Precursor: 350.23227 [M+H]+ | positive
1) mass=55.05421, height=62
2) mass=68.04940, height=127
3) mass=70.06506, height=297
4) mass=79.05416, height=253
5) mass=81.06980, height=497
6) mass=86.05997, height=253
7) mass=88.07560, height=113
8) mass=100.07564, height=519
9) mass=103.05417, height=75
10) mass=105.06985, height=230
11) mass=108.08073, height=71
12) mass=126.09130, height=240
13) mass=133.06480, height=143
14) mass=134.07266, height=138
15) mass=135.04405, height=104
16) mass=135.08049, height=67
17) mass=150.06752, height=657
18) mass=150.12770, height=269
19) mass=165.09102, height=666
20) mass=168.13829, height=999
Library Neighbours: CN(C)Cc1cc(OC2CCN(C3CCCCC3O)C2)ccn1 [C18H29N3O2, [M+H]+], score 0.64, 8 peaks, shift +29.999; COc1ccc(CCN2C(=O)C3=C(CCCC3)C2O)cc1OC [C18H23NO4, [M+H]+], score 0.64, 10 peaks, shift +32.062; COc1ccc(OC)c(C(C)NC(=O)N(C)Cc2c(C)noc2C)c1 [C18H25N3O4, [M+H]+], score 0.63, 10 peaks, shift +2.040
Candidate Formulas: C18H33F2NOS (-0.3 ppm), C20H31NO4 (-0.9 ppm), C13H31N7O2S (-2.9 ppm); 10 CHNOPSFCl formulas within 5 ppm
Formula: C20H31NO4
Diagnostic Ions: 70.06506 = pyrrolinium (proline/pyrrolidine immonium)
Class: Phenols / Tyrosols and derivatives
Groups: alcohol, methoxy, tertiary amine, benzene ring, pyrrolidine
Smiles: COc1ccc(CCOC2CCCCC2N2CCC(O)C2)cc1OC
Name: Vernakalant
Instrument: Orbitrap ID-X
Collision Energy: NCE 60
